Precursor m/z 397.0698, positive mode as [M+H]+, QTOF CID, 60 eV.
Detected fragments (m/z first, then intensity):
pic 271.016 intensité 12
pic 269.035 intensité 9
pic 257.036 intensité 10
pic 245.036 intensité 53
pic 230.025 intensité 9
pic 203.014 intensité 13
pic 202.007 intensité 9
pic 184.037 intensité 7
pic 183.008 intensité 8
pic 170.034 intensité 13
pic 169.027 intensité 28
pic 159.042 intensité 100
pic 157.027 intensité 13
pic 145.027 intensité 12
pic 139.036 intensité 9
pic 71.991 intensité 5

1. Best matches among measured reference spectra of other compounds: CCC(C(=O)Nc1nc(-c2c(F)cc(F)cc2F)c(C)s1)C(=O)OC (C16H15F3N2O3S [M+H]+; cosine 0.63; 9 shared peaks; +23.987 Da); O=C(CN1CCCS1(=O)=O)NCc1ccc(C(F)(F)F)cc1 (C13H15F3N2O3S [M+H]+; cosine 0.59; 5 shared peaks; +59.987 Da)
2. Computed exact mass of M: 396.0616
3. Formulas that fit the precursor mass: C10H23ClFN4O3PS2 (+0.9 ppm), C15H11F3N6O2S (+2.3 ppm), C13H17ClF4O7 (+6.6 ppm), C19H18ClFO4S (+6.8 ppm), C16H16ClF3O6 (+9.5 ppm); 227 CHNOPSFCl formulas within 10 ppm
4. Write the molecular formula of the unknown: C15H11F3N6O2S
5. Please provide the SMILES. Cc1sc(NC(=O)c2cn(CC(N)=O)nn2)nc1-c1c(F)cc(F)cc1F
